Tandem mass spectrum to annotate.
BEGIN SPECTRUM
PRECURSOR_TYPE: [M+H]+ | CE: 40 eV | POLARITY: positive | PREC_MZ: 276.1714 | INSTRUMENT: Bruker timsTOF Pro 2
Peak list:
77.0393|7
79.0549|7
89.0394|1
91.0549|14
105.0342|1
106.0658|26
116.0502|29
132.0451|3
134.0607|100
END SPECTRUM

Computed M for [M+H]+: 276.1714 - 1.0073 = 275.1641
There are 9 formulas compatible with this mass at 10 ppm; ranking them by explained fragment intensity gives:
C15H21N3O2 +2.7 ppm, 100%
C8H21N9S +0.2 ppm, 29%
C8H18FN9O +8.3 ppm, 29%
C10H22ClN7 +5.8 ppm, 6%
C12H22FN3O3 -1.4 ppm, 4%
Of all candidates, C15H21N3O2 explains the product ions best (+2.7 ppm, RDBE 7).
Top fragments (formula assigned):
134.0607 C8H8NO+, loss of C7H14N2O
116.0502 C8H6N+, loss of C7H16N2O2
106.0658 C7H8N+, loss of C8H14N2O2
91.0549 C7H7+, loss of C8H15N3O2
79.0549 C6H7+, loss of C9H15N3O2
77.0393 C6H5+, loss of C9H17N3O2; phenyl
Fragment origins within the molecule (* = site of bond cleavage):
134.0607 *C(=O)c1ccccc1NC
106.0658 *c1ccccc1NC
79.0549 *c1ccccc1*
77.0393 *c1ccccc1*
ID: CCC(=O)N1CCC(NC(=O)c2ccccc2NC)C1  FORMULA: C15H21N3O2
